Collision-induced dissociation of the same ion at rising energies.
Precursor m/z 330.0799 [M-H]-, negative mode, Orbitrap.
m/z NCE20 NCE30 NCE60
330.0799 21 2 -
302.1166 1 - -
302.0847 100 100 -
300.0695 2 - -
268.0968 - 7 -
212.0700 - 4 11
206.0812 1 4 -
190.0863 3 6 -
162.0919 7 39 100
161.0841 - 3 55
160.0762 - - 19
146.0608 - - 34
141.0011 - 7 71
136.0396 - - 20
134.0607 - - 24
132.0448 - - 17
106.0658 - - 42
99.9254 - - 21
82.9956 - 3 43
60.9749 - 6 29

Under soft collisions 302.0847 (C16H16NO3S-) leads; under hard collisions 162.0919 (C10H12NO-) leads.
MolecularFormula:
C17H17NO4S
Candidate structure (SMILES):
CCC(=O)Nc1cc(C(=O)OCC(=O)c2cccs2)ccc1C
